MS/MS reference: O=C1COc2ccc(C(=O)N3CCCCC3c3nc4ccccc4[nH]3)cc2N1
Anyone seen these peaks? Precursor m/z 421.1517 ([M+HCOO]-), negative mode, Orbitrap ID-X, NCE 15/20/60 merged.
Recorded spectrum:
-----
41.9983(14) = CNO-
120.0455(6) = C7H6NO-
148.0405(23) = C8H6NO2-
163.0514(5) = C8H7N2O2-
167.0616(5) = C11H7N2-
183.0929(37) = C12H11N2-
191.0463(27) = C9H7N2O3-
200.1196(6) = C12H14N3-
226.0987(2) = C13H12N3O-
375.1461(100) = C21H19N4O3-
-----
